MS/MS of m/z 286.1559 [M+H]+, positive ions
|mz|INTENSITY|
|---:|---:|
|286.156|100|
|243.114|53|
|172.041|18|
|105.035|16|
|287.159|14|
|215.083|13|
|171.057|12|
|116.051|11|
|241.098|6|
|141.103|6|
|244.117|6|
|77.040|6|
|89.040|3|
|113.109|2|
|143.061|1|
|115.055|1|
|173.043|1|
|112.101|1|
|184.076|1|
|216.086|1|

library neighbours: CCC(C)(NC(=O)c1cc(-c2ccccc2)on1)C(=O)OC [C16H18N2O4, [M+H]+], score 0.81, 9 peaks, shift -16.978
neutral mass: 285.1477
formula: C16H19N3O2
fragments: 243.114 C14H15N2O2+; 215.083 C12H11N2O2+; 172.041 C10H6NO2+; 171.057 C10H7N2O+; 116.051 C8H6N+
rdbe: 9
smiles: CCN1CCN(C(=O)c2cc(-c3ccccc3)on2)CC1
name: 1-ethyl-4-(5-phenyl-1,2-oxazole-3-carbonyl)piperazine
instrument: Bruker timsTOF Pro 2
collision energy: stepped 20/40/60 eV
ccs: 174.7
